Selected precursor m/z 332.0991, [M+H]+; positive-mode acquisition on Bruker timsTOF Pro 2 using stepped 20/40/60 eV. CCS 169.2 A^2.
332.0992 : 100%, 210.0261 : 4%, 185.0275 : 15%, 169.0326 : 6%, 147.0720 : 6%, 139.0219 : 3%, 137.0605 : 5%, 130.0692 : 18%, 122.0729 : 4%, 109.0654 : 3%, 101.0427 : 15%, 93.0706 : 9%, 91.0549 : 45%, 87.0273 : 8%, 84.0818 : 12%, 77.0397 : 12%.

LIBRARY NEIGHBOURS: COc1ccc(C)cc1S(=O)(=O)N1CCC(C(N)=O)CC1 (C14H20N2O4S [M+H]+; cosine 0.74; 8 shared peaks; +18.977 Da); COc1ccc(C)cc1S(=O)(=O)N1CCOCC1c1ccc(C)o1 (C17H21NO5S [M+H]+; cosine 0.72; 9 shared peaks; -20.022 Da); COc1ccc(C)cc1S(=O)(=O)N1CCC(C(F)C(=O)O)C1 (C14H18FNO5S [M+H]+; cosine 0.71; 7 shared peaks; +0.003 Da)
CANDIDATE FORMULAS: C14H13N5O5 (+0.5 ppm), C14H21NO4S2 (+1.9 ppm), C14H13F4N3O2 (-7.8 ppm), C15H17F3NO2P (-9.3 ppm); 68 CHNOPSFCl formulas within 10 ppm
FORMULA: C14H21NO4S2
PRECURSOR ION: C14H22NO4S2+
SMILES: COc1ccc(C)cc1S(=O)(=O)N1CCS(=O)CC(C)C1
